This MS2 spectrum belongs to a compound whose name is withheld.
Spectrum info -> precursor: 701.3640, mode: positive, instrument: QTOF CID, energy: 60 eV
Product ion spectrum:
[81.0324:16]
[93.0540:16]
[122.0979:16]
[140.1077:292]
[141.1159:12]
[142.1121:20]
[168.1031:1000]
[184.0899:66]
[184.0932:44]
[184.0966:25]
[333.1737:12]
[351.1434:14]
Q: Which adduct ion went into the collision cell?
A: [2M+H]+
Q: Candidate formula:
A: C17H26N4O2S
Q: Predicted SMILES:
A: O=C(CN1CCCCCCC1=O)Nc1ncc(C2CCNCC2)s1
